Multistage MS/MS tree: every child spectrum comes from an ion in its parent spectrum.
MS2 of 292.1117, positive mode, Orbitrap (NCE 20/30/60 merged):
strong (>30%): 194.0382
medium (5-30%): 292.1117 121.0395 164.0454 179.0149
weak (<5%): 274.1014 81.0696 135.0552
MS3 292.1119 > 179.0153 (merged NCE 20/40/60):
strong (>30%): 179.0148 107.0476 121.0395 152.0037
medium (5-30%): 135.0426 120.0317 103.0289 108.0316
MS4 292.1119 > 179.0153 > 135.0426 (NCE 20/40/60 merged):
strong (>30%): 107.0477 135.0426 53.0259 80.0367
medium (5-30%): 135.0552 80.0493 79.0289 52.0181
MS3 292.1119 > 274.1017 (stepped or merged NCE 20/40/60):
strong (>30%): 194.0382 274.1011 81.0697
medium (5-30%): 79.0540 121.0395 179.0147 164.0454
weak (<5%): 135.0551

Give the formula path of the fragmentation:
C14H18N3O2S+ -(H2O)-> C14H16N3OS+
Q: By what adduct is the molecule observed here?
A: [M+H]+
Q: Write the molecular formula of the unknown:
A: C14H17N3O2S
Q: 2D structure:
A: CSc1ncc2ccc(=O)n(C3CCCC3(C)O)c2n1
Q: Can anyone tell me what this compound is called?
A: 8-((1S,2S)-2-Hydroxy-2-methylcyclopentyl)-2-(methylthio)pyrido[2,3-d]pyrimidin-7(8H)-one
